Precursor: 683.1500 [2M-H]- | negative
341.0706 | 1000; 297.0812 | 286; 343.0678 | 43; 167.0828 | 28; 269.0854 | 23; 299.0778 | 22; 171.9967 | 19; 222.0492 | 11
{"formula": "C15H16ClFN2O4", "fragments": "297.0812 C14H15ClFN2O2-", "smiles": "CNC(=O)C1CCC(C(=O)O)N(C(=O)c2cc(F)cc(Cl)c2)C1", "instrument": "Bruker timsTOF Pro 2", "collision_energy": "40 eV", "ccs": "237.1"}
